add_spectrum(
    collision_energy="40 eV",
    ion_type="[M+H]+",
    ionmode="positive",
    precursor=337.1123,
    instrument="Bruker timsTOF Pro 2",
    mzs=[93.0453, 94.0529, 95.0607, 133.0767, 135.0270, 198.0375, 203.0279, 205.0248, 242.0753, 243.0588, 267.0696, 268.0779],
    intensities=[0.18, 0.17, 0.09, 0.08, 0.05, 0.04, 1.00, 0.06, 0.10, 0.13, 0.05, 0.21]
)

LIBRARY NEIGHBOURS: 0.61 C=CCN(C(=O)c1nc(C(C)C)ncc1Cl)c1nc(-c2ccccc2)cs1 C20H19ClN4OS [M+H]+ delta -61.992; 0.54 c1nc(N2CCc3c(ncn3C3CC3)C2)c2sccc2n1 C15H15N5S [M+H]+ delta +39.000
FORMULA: C18H16N4OS
FRAGMENTS: 203.0279 C10H7N2OS+, 94.0529 C5H6N2+, 93.0453 C5H5N2+
SMILES: C=CCN(C(=O)c1cc(C)ncn1)c1nc(-c2ccccc2)cs1
